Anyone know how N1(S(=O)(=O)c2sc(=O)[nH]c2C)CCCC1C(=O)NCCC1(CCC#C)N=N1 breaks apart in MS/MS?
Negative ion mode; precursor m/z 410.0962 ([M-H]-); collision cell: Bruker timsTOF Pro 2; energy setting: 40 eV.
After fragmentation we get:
[
79.0552: 5 C6H7-;
85.0404: 3;
107.0612: 6 C6H7N2-;
108.0819: 29 C7H10N-;
111.0568: 4 C5H7N2O-;
113.0723: 100 C5H9N2O-;
119.0622: 4 C7H7N2-;
136.0880: 6 C7H10N3-;
165.1024: 4 C9H13N2O-;
177.1027: 3 C10H13N2O-;
185.1074: 2;
203.1202: 2 C12H15N2O-;
205.1347: 71 C12H17N2O-
]
Ion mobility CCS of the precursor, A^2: 187.4
